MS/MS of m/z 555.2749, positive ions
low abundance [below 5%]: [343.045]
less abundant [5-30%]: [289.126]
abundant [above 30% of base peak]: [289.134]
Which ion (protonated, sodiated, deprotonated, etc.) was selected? [2M+Na]+
Write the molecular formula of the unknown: C14H19FN2O2
Instrument: Bruker timsTOF Pro 2
Which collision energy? 20/40/60 eV combined
CCS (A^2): 214.6
